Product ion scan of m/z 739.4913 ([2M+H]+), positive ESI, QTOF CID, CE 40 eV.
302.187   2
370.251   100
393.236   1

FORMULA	C22H31N3O2
PRECURSOR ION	C44H63N6O4+
SMILES	Cc1cc(C)cc(N2CCC(C(=O)N3CCN(C4CCCC4)CC3)C2=O)c1
